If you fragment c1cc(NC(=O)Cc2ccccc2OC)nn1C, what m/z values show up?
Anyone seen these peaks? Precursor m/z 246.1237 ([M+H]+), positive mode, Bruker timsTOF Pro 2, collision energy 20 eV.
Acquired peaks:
    91.0542 ... 0.07 C7H7+
    93.0699 ... 0.02 C7H9+
    98.0715 ... 1.00 C4H8N3+
    121.0651 ... 0.68 C8H9O+
    228.1138 ... 0.03 C13H14N3O+
    246.1248 ... 0.11 C13H16N3O2+
Ion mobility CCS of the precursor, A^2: 154.1
